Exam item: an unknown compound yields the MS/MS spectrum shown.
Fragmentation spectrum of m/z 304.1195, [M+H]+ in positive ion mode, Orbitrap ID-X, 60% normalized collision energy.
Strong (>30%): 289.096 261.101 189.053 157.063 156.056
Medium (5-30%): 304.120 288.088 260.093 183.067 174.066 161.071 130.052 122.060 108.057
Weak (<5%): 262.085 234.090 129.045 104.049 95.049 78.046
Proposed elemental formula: C17H13N5O. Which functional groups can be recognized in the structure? methoxy; benzene ring; pyridine; pyrimidine. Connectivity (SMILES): COc1ccc(-c2nc3nccc(-c4ccncc4)n3n2)cc1.
